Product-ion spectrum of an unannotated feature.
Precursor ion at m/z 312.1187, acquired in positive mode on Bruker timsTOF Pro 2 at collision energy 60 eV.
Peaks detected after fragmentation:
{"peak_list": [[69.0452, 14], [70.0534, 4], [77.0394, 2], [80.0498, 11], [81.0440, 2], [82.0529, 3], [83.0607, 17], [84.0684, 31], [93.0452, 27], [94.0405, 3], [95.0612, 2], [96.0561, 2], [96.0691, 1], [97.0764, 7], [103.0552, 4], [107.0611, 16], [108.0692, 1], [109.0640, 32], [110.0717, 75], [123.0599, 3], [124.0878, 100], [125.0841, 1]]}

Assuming [M+H]+, what neutral mass results? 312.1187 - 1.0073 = 311.1114 Da.
formula_candidates=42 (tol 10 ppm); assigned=C14H18FN3O2S; error=+3.4 ppm; rdbe=7
Consistent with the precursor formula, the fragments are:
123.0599 C8H8F+, loss of C6H11N3O2S
110.0717 C5H8N3+, loss of C9H11FO2S
97.0764 C5H9N2+, loss of C9H10FNO2S
93.0452 C5H5N2+, loss of C9H14FNO2S
83.0607 C4H7N2+, loss of C10H12FNO2S
82.0529 C4H6N2+, loss of C10H13FNO2S
80.0498 C5H6N+, loss of C9H13FN2O2S
Formula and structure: C14H18FN3O2S; CCc1nn(C)cc1NS(=O)(=O)c1cc(C)c(F)c(C)c1
